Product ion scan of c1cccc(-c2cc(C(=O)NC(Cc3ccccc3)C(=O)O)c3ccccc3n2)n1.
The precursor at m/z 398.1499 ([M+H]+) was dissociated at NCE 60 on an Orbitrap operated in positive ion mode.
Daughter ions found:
205.0755 <100>  206.0834 <62>  91.0538 <14>  238.0731 <12>  207.0917 <7>  92.0571 <6>  235.0939 <5>  233.0704 <5>  297.1383 <4>  250.0968 <4>  251.0808 <4>  324.1492 <3>  105.0694 <3>  234.0917 <2>
